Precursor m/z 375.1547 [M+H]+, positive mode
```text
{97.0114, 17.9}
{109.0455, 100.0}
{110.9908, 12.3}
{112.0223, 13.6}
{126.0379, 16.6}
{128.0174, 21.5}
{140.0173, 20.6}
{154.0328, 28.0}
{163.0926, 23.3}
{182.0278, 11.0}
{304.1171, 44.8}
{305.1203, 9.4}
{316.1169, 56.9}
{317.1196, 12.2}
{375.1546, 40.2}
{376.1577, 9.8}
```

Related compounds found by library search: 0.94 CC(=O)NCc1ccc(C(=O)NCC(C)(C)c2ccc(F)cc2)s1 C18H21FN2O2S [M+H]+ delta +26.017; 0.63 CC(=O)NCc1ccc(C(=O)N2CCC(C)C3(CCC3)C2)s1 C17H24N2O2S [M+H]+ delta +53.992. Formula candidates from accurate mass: C20H23FN2O2S (+2.7 ppm), C13H31N2O4PS2 (+3.0 ppm), C13H28FN2O5PS (+9.0 ppm); 105 CHNOPSFCl formulas within 10 ppm. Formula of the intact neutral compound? C20H23FN2O2S. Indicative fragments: 109.0455 = fluorobenzyl. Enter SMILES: CC(=O)NCc1ccc(C(=O)NCC2(c3ccc(F)cc3)CCCC2)s1. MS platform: Bruker timsTOF Pro 2. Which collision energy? stepped 20/40/60 eV. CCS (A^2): 189.2.
